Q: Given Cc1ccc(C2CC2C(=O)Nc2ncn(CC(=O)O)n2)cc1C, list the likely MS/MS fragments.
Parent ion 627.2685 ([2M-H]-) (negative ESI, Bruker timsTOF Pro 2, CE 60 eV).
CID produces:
strong (>30%): 213.104 188.109
medium (5-30%): 68.025
weak (<5%): 145.102
